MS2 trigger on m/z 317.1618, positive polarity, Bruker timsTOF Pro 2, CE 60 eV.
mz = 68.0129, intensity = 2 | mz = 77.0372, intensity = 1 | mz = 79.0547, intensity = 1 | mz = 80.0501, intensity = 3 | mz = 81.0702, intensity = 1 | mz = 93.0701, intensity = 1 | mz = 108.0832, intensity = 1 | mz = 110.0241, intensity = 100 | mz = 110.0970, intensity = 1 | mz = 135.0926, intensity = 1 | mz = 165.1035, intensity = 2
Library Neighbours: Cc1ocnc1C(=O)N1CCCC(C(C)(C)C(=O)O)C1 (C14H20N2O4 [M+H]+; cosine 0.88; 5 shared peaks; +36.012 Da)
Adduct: [M+H]+
Formula: C16H20N4O3
Fragments: 110.0241 C5H4NO2+
Smiles: CCc1nnc(C23CCCC2CN(C(=O)c2ncoc2C)C3)o1
